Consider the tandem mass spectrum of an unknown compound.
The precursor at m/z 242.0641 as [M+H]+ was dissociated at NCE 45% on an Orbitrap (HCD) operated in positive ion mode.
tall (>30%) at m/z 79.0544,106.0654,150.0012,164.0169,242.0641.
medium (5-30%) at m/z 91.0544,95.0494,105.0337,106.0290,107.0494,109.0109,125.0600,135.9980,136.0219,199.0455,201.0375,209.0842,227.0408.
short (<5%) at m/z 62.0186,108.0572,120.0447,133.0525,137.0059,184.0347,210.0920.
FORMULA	C14H11NOS
SMILES	c12ccccc1c(=O)n(-c1ccc(C)cc1)s2
NAME	PBIT
